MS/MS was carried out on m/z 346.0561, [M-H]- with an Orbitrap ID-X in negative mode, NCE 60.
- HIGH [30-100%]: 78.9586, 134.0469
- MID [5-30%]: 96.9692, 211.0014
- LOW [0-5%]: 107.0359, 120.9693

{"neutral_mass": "347.0631", "precursor_ion": "C10H13N5O7P-", "fragments": "211.0014 C5H8O7P-; 134.0469 C5H4N5-; 120.9693 C2H2O4P-; 96.9692 H2O4P-; 78.9586 O3P-", "diagnostic_ions": "134.0469 = deprotonated adenine; 96.9692 = dihydrogen phosphate; 78.9586 = metaphosphate", "formula": "C10H14N5O7P", "rdbe": "7", "class": "Ribonucleoside 3'-phosphates", "np_class": "Carbohydrates; Nucleosides", "groups": "alcohol, aniline nitrogen, phosphate, imidazole, pyrimidine", "smiles": "Nc1ncnc2c1ncn2C1OC(CO)C(OP(=O)(O)O)C1O", "name": "3'-Adenylic acid"}
